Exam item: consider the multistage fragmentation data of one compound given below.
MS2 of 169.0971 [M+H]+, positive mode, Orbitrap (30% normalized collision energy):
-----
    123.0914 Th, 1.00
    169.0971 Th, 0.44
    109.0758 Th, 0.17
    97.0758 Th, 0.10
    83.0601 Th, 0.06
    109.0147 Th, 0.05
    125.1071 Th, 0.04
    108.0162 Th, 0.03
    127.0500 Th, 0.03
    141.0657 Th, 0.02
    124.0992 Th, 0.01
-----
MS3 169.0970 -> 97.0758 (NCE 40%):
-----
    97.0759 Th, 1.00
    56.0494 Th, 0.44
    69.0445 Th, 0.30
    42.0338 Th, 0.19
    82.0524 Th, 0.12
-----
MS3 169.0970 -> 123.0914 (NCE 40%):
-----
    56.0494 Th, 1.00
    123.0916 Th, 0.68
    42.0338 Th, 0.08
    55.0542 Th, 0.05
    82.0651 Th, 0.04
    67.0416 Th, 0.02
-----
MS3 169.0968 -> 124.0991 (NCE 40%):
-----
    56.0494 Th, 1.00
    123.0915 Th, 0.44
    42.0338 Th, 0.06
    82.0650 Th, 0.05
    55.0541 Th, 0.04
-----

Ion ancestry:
C8H13N2O2+ -(C3H4O2)-> C5H9N2+
C8H13N2O2+ -(CH2O2)-> C7H11N2+
C8H13N2O2+ -(CHO2)-> C7H12N2+
Suggest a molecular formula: C8H12N2O2. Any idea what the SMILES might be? Cc1nn(C)c(C)c1CC(=O)O.
